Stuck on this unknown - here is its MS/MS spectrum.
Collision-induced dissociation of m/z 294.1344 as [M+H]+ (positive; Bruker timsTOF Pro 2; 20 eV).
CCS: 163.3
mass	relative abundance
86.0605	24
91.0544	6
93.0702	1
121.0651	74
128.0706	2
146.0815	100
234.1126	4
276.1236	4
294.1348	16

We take [M+H]+, so the intact neutral weighs 294.1344 - 1.0073 = 293.1271 Da.
We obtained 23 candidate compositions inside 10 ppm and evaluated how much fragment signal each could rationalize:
C8H19N7O3S +0.4 ppm, 96%
C15H19NO5 +2.7 ppm, 100%
C9H20N5O4P +6.3 ppm, 96%
C8H16FN7O4 +8.0 ppm, 98%
C10H17F2N5O3 -9.6 ppm, 98%
Fragment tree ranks C15H19NO5 first (+2.7 ppm, RDBE 7).
Explaining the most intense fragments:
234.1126 C13H16NO3+, loss of acetic acid (C2H4O2)
146.0815 C6H12NO3+, loss of C9H8O2
121.0651 C8H9O+, loss of C7H11NO4
91.0544 C7H7+, loss of C8H13NO5; benzyl/tropylium
86.0605 C4H8NO+, loss of C11H12O4
Substructures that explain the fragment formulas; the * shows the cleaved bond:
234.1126 *C1COCCN1C(=O)Cc1ccccc1OC
146.0815 *N1CCOCC1CC(=O)O
121.0651 *Cc1ccccc1OC
91.0544 *Cc1ccccc1*
What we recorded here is 2-{4-[2-(2-methoxyphenyl)acetyl]morpholin-3-yl}acetic acid, with formula C15H19NO5 and SMILES O=C(O)CC1COCCN1C(=O)Cc1ccccc1OC.
